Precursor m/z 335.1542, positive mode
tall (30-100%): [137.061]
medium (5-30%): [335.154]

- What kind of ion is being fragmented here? [M+H]+
- Neutral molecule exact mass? 334.1463
- Formulas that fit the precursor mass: C16H22N4O2S (+1.7 ppm), C10H25Cl2FN6O (+5.5 ppm), C9H19FN10OS (+6.3 ppm), C17H23N2O3P (+6.9 ppm); 55 CHNOPSFCl formulas within 10 ppm
- State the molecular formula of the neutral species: C16H22N4O2S
- 2D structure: COc1ccc(CNC2CCN(c3nnc(C)s3)CC2)cc1O
- Can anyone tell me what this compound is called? 2-methoxy-5-({[1-(5-methyl-1,3,4-thiadiazol-2-yl)piperidin-4-yl]amino}methyl)phenol
- MS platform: Bruker timsTOF Pro 2
- Which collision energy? 20 eV
- CCS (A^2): 178.9
